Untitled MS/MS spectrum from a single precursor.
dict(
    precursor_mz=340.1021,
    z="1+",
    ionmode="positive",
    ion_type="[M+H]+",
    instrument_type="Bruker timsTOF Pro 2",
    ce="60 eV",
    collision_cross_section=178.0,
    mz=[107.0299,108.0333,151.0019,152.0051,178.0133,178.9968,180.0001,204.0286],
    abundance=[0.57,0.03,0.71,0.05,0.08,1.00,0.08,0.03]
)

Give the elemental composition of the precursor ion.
C16H19FNO4S+
Proposed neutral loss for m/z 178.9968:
C7H15NO3
Formula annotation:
C16H18FNO4S
Ring/double-bond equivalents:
8
Which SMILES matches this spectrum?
CCOC(=O)C(CCOC)NC(=O)c1cc2cc(F)ccc2s1
